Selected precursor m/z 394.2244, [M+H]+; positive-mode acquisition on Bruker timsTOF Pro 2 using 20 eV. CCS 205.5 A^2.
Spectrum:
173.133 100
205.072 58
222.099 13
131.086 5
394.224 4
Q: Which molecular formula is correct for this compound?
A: C22H27N5O2
Q: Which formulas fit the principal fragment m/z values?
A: 222.099 C9H12N5O2+; 205.072 C9H9N4O2+; 173.133 C13H17+
Q: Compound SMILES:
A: CC(C)c1ccc2c(c1)C(NC(=O)CCc1nc3c(cnn3C)c(=O)[nH]1)CCC2
